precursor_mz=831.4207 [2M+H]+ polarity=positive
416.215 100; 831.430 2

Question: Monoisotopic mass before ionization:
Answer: 415.2071
Question: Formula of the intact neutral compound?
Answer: C23H27F2N3O2
Question: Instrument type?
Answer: Bruker timsTOF Pro 2
Question: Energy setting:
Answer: 20 eV
Question: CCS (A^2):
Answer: 270.9
